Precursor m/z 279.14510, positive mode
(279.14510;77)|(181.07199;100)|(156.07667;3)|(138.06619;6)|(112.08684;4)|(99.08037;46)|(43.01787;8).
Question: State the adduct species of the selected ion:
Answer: [M+H]+
Question: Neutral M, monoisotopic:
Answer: 278.1379
Question: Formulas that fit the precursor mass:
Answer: C13H18N4O3 (-0.2 ppm), C13H26O2S2 (+1.4 ppm), C12H22O7 (+4.6 ppm); 7 CHNOPSFCl formulas within 5 ppm
Question: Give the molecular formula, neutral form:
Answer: C13H18N4O3
Question: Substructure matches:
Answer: ketone, imidazole, pyrimidine
Question: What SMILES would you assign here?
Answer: CC(=O)CCCCn1c(=O)c2c(ncn2C)n(C)c1=O
Question: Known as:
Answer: pentoxifylline
Question: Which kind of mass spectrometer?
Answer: Orbitrap ID-X
Question: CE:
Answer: 20% (normalized)
